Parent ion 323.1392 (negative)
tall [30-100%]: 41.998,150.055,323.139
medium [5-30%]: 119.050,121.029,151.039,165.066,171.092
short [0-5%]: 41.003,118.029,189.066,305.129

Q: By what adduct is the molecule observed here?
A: [M-H]-
Q: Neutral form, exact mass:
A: 324.1474
Q: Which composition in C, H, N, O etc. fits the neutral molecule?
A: C19H20N2O3
Q: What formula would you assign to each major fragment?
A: 189.066 C10H9N2O2-; 171.092 C11H11N2-; 150.055 C8H8NO2-; 121.029 C7H5O2-; 119.050 C8H7O-; 118.029 C7H4NO-; 41.998 CNO-; 41.003 C2HO-
Q: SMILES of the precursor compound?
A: c1ccccc1C1(O)CC(CC)=NN1C(=O)c1ccc(OC)cc1
Q: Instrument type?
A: Orbitrap ID-X
Q: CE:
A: NCE 20/30/60 merged
